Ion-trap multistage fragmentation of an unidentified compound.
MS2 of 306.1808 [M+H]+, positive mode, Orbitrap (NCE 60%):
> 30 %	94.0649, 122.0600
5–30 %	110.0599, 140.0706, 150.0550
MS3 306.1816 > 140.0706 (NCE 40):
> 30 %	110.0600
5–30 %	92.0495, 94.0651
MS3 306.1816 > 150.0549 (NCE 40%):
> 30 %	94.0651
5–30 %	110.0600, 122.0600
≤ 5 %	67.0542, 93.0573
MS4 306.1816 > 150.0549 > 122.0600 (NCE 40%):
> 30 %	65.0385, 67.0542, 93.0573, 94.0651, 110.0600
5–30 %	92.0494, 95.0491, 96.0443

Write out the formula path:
C16H24N3O3+ -(C9H14N2O)-> C7H10NO2+
C16H24N3O3+ -(C8H16N2O)-> C8H8NO2+ -(CO)-> C7H8NO+
1. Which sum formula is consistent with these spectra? C16H23N3O3
2. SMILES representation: Cc1ccn(CC(=O)N2CCNC(=O)C2CC(C)C)c(=O)c1
